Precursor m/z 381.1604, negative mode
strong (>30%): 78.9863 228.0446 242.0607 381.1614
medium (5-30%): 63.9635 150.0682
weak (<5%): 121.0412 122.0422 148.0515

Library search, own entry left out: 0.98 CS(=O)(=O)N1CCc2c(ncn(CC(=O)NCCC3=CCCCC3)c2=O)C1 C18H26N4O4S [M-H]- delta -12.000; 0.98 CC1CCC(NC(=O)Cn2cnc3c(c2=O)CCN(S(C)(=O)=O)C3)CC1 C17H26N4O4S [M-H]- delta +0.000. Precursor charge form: [M-H]-. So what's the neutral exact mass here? 382.1675. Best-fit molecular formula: C17H26N4O4S. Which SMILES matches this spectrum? CC1CCCCC1NC(=O)Cn1cnc2c(c1=O)CCN(S(C)(=O)=O)C2. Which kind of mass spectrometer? Bruker timsTOF Pro 2. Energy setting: 20/40/60 eV combined. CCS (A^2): 190.0.
